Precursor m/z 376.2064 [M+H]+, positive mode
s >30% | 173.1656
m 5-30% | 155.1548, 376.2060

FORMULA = C20H29N3O2S
FRAGMENTS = 173.1656 C9H21N2O+, 155.1548 C9H19N2+
GROUPS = alcohol, tertiary amine, urea, benzene ring, piperazine, thiophene
SMILES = CC1CN(C(=O)NCCc2csc3ccccc23)CCN1CC(C)(C)O
INSTRUMENT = Bruker timsTOF Pro 2
COLLISION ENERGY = 20 eV
CCS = 182.4
